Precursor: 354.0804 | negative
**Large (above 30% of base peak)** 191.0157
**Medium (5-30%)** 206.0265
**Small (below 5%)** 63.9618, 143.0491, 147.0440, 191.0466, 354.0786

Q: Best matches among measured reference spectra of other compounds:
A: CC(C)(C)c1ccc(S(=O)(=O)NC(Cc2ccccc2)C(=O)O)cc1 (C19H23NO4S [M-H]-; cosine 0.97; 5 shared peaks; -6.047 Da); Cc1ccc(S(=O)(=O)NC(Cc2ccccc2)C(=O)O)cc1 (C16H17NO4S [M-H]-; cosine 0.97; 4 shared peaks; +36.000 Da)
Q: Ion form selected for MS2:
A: [M-H]-
Q: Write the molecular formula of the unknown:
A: C19H17NO4S
Q: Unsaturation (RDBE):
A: 12
Q: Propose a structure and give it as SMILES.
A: O=C(O)C(Cc1ccccc1)NS(=O)(=O)c1ccc2ccccc2c1
Q: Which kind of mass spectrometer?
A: Orbitrap ID-X
Q: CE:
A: 30% (normalized)
